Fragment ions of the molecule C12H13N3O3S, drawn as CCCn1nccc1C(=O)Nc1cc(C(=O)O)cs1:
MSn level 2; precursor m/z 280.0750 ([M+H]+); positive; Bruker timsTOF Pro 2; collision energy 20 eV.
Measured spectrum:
# HIGH, >30%
95.0247 [C4H3N2O+]; 126.0017 [C5H4NOS+]; 280.0758 [C12H14N3O3S+]
# MID, 5-30%
137.0713 [C7H9N2O+]; 220.0177 [C9H6N3O2S+]; 238.0283 [C9H8N3O3S+]
Ion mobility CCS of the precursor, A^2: 167.1
